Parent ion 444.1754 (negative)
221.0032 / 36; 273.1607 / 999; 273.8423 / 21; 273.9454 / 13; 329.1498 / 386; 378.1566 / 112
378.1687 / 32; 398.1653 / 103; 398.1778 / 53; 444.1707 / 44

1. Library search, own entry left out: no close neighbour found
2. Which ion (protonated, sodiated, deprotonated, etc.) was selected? [M+HCOO]-
3. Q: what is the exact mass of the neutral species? 399.1770
4. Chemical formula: C19H24F3N3O3
5. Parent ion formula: C20H25F3N3O5-
6. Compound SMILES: CCCN(CCC)C(=O)c1cccc(C(=O)N2CC(=O)N(CC(F)(F)F)C2)c1
7. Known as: 3-[4-oxo-3-(2,2,2-trifluoroethyl)imidazolidine-1-carbonyl]-N,N-dipropylbenzamide
8. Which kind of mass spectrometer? Bruker timsTOF Pro 2
9. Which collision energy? 20 eV
10. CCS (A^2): 197.6
